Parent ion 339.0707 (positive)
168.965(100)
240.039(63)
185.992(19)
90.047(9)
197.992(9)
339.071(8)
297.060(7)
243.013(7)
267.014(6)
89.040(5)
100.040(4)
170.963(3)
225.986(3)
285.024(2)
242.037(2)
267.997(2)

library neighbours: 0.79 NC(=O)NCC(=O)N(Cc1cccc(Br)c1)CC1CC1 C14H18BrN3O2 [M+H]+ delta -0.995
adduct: [M+H]+
neutral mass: 338.0630
formula: C15H19BrN2O2
fragments: 240.039 C11H15BrN+, 197.992 C8H9BrN+, 185.992 C7H9BrN+, 168.965 C7H6Br+, 90.047 C7H6+
smiles: CC(=O)NCC(=O)N(Cc1cccc(Br)c1)CC1CC1
instrument: Bruker timsTOF Pro 2
collision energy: 20/40/60 eV combined
ccs: 168.8
